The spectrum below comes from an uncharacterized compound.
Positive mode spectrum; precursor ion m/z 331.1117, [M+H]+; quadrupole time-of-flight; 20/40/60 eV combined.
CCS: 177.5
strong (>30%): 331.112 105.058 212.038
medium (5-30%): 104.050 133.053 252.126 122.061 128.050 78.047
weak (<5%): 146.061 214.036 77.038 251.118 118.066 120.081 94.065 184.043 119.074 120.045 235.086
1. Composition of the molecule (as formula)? C17H18N2O3S
2. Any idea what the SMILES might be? Cc1ccc(C(=O)N2CCc3ccccc32)cc1NS(C)(=O)=O
